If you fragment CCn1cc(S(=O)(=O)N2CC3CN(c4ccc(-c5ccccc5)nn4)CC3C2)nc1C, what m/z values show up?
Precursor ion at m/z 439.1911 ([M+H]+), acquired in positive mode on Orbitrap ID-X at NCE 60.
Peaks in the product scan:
{157.0758, 65.2}; {170.0836, 46.3}; {184.0867, 54.6}; {191.0483, 35.2}; {198.1024, 44.5}; {208.0868, 49.6}; {222.1025, 100.0}; {224.1182, 95.7}
